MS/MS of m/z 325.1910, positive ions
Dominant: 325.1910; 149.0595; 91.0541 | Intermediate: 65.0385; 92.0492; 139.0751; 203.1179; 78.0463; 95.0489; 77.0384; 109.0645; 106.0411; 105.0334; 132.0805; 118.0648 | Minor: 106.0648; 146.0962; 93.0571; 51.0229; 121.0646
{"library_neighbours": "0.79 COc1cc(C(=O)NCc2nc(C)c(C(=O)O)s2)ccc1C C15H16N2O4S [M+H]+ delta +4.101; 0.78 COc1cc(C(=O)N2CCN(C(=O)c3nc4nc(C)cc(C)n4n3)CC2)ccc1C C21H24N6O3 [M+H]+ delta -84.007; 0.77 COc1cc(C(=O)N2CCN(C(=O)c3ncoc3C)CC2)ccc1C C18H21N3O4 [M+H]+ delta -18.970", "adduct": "[M+H]+", "formula": "C20H24N2O2", "diagnostic_ions": "105.0334 = benzoyl, 77.0384 = phenyl", "smiles": "COc1cc(C(=O)N2CCC(Cc3cccnc3)CC2)ccc1C", "instrument": "Orbitrap ID-X, MSn scans merged into one pseudo-MS2", "collision_energy": "merged NCE 15/20/40/45/60"}
